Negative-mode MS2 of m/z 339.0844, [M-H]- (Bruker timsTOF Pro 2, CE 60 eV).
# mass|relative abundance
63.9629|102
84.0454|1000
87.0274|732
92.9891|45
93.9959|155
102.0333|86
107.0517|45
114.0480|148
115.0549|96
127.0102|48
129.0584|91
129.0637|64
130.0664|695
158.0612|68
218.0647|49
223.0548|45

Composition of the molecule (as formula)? C15H20N2O3S2. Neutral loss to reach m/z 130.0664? C6H11NO3S2. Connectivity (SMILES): CNS(=O)(=O)c1cccc2c1CCN(C(=O)C1CCSC1)C2.
